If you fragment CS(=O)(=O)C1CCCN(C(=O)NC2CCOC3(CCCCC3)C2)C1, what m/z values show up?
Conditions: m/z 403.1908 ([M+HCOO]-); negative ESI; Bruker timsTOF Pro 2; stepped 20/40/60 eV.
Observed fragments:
strong, 30-100%	211.1448 [C11H19N2O2-], 357.1849 [C17H29N2O4S-]
medium, 5-30%	78.9851 [CH3O2S-], 133.0328 [C5H9O2S-], 403.1907
weak, 0-5%	118.0101 [C4H6O2S-]
